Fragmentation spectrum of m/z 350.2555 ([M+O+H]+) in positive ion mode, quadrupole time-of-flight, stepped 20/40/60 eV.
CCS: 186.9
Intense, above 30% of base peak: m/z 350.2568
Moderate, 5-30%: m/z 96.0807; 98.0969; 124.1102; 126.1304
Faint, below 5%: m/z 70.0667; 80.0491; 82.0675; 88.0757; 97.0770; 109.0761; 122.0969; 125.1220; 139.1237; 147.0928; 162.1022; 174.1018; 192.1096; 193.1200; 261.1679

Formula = C18H31N5O
Rdbe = 6
Smiles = CCCN1CCC(NC2CCC(=O)NC2c2cnn(CC)c2)CC1
Name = (5R,6S)-6-(1-ethyl-1H-pyrazol-4-yl)-5-[(1-propylpiperidin-4-yl)amino]piperidin-2-one
